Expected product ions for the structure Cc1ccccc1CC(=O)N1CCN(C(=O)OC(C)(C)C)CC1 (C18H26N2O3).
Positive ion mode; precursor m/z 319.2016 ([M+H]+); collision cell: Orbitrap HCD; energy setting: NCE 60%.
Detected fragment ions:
big peaks (above 30% of base peak): m/z 105.069 [C8H9+] 87.091 [C4H11N2+]
mid-size peaks (5-30%): m/z 44.049 [C2H6N+]
small peaks (below 5%): m/z 113.071 [C5H9N2O+] 70.065 [C4H8N+] 191.085 85.076 [C4H9N2+]
